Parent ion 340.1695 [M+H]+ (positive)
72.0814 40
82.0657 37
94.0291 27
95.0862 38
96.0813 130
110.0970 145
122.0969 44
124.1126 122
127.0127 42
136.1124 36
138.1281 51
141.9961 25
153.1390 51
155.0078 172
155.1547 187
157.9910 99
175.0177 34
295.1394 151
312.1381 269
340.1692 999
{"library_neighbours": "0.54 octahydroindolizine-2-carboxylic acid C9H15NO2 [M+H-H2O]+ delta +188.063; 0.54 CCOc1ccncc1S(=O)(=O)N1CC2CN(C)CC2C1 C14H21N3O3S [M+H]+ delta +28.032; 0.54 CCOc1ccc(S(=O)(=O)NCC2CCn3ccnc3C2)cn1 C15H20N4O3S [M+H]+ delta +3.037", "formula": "C16H25N3O3S", "fragments": "312.1381 C14H22N3O3S+; 155.1547 C9H19N2+; 110.0970 C7H12N+", "groups": "tertiary amine; sulfonamide; pyridine; piperidine", "smiles": "CCOc1ccncc1S(=O)(=O)N1CCCC2CN(C)CCC21", "instrument": "Bruker timsTOF Pro 2", "collision_energy": "stepped 20/40/60 eV", "ccs": "181.5"}
